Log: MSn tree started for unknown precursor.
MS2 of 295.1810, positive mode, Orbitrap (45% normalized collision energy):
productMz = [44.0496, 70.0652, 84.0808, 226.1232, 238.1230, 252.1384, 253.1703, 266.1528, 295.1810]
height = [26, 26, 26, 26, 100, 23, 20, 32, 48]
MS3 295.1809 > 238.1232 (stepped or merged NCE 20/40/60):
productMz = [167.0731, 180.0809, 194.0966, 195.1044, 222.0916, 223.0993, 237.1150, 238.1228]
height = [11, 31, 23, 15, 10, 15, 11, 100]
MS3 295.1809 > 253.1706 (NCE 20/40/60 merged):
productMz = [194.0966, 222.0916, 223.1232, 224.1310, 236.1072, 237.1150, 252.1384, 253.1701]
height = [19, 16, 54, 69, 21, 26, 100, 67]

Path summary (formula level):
C19H23N2O+ -(C3H7N)-> C16H16NO+
C19H23N2O+ -(C2H2O)-> C17H21N2+
{"adduct": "[M+H]+", "formula": "C19H22N2O", "class": "Eburnan-type alkaloids", "smiles": "CCC12CCCN3CCc4c(n(c5ccccc45)C(=O)C1)C32", "name": "eburnamonine"}
